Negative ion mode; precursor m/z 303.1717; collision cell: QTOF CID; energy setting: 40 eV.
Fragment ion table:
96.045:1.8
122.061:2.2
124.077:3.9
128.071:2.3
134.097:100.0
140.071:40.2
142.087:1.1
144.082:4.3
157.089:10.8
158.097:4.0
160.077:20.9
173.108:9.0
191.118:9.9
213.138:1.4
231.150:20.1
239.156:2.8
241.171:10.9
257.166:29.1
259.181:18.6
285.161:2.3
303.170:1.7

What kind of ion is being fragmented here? [M-H]-. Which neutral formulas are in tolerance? C17H24N2O3 (+0.9 ppm), C14H25FN2O4 (-2.8 ppm), C16H29ClO3 (-5.1 ppm), C15H21FN6 (-7.2 ppm); 15 CHNOPSFCl formulas within 10 ppm. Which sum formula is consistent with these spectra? C17H24N2O3. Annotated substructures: carboxylic acid, amide, tertiary amine, benzene ring, pyrrolidine. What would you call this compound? 2-methyl-1-{[(2,4,6-trimethylphenyl)carbamoyl]methyl}pyrrolidine-2-carboxylic acid. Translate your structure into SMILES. Cc1cc(C)c(NC(=O)CN2CCCC2(C)C(=O)O)c(C)c1.
